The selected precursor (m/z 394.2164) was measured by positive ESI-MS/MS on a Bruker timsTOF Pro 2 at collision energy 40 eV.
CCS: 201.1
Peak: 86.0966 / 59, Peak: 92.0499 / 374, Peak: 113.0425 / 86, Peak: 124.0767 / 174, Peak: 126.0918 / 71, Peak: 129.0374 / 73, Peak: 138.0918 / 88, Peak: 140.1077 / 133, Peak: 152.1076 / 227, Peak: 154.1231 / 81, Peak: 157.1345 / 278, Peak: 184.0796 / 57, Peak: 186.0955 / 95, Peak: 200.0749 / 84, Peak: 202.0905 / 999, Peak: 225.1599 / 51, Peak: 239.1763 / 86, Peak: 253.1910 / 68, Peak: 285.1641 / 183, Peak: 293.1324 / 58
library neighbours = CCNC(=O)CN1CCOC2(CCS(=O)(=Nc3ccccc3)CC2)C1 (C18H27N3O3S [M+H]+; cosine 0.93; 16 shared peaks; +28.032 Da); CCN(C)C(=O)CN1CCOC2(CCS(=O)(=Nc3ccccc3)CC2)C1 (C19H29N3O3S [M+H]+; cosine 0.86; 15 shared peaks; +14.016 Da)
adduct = [M+H]+
candidate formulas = C20H28F5NO (0.0 ppm), C18H25F2N7O (+0.7 ppm), C20H31N3O3S (+1.3 ppm); 59 CHNOPSFCl formulas within 10 ppm
formula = C20H31N3O3S
fragments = 202.0905 C9H16NO2S+; 157.1345 C8H17N2O+; 92.0499 C6H6N+
rdbe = 7
smiles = CC(C)CNC(=O)CN1CCOC2(CCS(=O)(=Nc3ccccc3)CC2)C1
